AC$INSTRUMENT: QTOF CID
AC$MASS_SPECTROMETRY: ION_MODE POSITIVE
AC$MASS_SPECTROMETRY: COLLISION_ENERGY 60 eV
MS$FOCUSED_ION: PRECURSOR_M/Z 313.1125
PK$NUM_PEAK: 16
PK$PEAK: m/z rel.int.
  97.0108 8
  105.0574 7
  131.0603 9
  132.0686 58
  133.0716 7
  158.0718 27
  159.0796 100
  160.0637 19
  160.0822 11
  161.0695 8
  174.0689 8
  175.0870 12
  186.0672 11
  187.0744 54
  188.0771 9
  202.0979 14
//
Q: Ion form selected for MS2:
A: [M+H]+
Q: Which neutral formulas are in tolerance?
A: C13H17FN4O2S (-1.3 ppm), C16H16N4OS (+2.4 ppm), C10H16ClF3N6 (-8.0 ppm); 51 CHNOPSFCl formulas within 10 ppm
Q: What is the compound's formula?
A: C16H16N4OS
Q: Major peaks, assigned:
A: 187.0744 C10H9N3O+, 158.0718 C9H8N3+, 132.0686 C8H8N2+
Q: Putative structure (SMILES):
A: COc1ccc2nc(N3CCc4ncsc4C3)c(C)nc2c1
